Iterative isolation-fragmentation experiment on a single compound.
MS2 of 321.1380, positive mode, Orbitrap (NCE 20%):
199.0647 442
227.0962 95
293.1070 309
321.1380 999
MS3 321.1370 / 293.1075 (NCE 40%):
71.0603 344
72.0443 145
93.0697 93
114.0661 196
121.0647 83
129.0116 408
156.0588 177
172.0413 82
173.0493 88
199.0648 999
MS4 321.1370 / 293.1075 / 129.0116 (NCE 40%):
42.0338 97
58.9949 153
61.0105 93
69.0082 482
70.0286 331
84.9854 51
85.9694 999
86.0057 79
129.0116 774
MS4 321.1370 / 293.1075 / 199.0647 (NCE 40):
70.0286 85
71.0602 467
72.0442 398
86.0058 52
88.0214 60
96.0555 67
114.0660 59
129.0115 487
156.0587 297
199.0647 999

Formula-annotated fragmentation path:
C15H21N4O2S+, minus C2H4 gives C13H17N4O2S+, minus C6H6O gives C7H11N4OS+
By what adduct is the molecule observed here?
[M+H]+
What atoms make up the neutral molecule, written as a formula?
C15H20N4O2S
Canonical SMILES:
CCOc1nc(SCCOc2ccccc2)nc(N(C)C)n1
